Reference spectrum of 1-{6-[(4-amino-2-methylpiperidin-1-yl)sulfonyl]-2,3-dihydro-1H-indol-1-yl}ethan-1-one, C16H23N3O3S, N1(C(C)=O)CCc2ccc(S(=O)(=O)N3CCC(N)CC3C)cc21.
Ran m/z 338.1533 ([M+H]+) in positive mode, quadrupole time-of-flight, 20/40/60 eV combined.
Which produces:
{"mass_to_charge": [160.077, 321.127, 118.066, 338.154, 253.065, 224.039, 267.081, 117.058], "ab": [1.000, 0.932, 0.864, 0.416, 0.343, 0.212, 0.147, 0.101]}
